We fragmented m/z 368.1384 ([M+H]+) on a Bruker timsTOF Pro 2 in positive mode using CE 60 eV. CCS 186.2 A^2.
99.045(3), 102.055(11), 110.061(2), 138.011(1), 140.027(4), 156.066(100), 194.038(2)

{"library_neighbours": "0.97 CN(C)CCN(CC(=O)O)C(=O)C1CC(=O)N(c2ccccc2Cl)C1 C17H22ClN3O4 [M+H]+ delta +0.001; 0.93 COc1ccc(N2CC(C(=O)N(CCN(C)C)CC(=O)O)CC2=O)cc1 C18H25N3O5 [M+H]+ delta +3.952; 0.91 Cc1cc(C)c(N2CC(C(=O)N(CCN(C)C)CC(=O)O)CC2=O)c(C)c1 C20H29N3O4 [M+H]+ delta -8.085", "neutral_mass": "367.1299", "formula": "C17H22ClN3O4", "precursor_ion": "C17H23ClN3O4+", "fragments": "156.066 C7H10NO3+, 140.027 C7H7ClN+, 102.055 C4H8NO2+, 99.045 C5H7O2+", "groups": "carboxylic acid, amide, lactam, tertiary amine, benzene ring, aryl chloride", "smiles": "CN(C)CCN(CC(=O)O)C(=O)C1CC(=O)N(c2ccc(Cl)cc2)C1"}
